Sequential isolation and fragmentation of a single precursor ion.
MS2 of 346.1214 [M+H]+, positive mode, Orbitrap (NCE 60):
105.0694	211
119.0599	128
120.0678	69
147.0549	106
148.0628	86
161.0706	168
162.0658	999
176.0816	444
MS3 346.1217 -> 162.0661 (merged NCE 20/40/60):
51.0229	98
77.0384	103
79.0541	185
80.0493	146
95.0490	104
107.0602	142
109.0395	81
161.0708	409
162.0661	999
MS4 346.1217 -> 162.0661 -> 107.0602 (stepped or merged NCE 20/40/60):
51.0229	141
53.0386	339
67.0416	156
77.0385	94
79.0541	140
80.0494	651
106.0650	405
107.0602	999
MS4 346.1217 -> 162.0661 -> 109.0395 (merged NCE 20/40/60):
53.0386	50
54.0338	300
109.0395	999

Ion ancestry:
C17H20N3O3S+ -(C9H12O2S)-> C8H8N3O+ -(C2HNO)-> C6H7N2+
C17H20N3O3S+ -(C9H12O2S)-> C8H8N3O+ -(C3H3N)-> C5H5N2O+
formula	C17H19N3O3S
smiles	c1cc(-c2ccnn2C)oc1CNS(=O)(=O)Cc1cccc(C)c1
